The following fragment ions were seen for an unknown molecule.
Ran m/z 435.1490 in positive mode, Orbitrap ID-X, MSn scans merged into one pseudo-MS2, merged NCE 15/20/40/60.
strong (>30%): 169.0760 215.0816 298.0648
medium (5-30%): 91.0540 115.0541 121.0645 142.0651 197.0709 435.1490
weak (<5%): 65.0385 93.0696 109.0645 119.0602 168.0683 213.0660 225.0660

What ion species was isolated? [M+H]+. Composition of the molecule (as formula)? C23H22N4O3S. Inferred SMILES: COc1ccccc1CNC(=O)CSc1nc2c(-c3ccccc3)c[nH]c2c(=O)n1C.
